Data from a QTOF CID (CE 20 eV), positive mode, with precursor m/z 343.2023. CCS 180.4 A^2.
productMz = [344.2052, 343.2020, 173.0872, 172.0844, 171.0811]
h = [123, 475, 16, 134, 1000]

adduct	[M+H]+
candidate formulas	C20H26N2O3 (+2.0 ppm), C17H33ClF2S (-2.7 ppm), C18H31O4P (-2.8 ppm), C20H26F4 (-6.0 ppm), C15H24F2N6O (-8.6 ppm); 40 CHNOPSFCl formulas within 10 ppm
formula	C20H26N2O3
fragments	171.0811 C12H11O+
rdbe	9
smiles	COc1ccc2cc(CN(C)C(=O)NC(C)C3CCCO3)ccc2c1
